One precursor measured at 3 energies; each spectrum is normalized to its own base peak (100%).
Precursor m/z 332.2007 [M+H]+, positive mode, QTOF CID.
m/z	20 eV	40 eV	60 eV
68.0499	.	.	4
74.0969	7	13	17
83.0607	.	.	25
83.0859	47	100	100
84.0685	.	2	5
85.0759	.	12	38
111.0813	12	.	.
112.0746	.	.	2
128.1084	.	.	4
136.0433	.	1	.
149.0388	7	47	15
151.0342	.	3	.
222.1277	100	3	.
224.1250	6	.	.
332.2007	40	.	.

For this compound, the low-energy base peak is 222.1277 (C8H20N3O2S+) and the high-energy base peak is 83.0859 (C6H11+).
Fragments	222.1277 C8H20N3O2S+; 111.0813 C7H11O+; 85.0759 C4H9N2+; 83.0859 C6H11+; 83.0607 C4H7N2+; 74.0969 C4H12N+
Formula	C15H29N3O3S
Smiles	CCN(CC)S(=O)(=O)N1CCN(C(=O)C2CCCCC2)CC1
